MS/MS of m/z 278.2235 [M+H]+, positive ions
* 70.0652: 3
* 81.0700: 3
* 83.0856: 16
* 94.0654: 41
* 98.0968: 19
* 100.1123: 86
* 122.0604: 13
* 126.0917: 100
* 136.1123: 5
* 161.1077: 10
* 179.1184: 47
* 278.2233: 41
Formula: C16H27N3O
Precursor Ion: C16H28N3O+
Fragments: 179.1184 C10H15N2O+, 126.0917 C7H12NO+, 100.1123 C6H14N+
Rdbe: 5
Smiles: c1ccn(C)c1CCC(C)NC(=O)N1CCCCCC1
Name: N-[4-(1-methyl-1H-pyrrol-2-yl)butan-2-yl]azepane-1-carboxamide
Instrument: Bruker timsTOF Pro 2
Collision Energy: 20/40/60 eV combined
Ccs: 166.5
